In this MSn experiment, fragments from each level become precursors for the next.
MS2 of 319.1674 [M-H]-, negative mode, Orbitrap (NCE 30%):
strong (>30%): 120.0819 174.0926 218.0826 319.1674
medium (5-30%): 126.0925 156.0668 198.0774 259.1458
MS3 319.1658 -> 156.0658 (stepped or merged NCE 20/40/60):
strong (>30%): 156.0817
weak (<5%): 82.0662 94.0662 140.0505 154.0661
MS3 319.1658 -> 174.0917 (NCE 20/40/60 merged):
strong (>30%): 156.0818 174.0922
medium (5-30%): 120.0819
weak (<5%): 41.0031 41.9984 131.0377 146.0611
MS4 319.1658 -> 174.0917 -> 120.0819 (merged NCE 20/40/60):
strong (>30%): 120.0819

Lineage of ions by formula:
C17H23N2O4- -(C10H13NO)-> C7H10NO3-
C17H23N2O4- -(C6H11NO3)-> C11H12NO- -(C3H2O)-> C8H10N-
1. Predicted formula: C17H24N2O4
2. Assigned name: 4-(2-ethylanilino)-4-oxo-2-(oxolan-2-ylmethylamino)butanoic acid
3. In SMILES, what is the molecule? CCc1ccccc1NC(=O)CC(NCC1CCCO1)C(=O)O
